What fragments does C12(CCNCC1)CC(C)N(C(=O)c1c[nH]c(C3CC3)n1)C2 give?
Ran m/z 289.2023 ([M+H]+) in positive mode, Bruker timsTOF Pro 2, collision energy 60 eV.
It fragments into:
Mass, RA, Annotation
79.0298, 3, C4H3N2+
80.0503, 40, C5H6N+
82.0658, 3, C5H8N+
92.0500, 8, C6H6N+
96.0813, 6, C6H10N+
107.0246, 27, C5H3N2O+
107.0610, 47, C6H7N2+
109.1016, 3, C8H13+
135.0559, 100, C7H7N2O+
138.1282, 9, C9H16N+
CCS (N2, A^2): 174.6
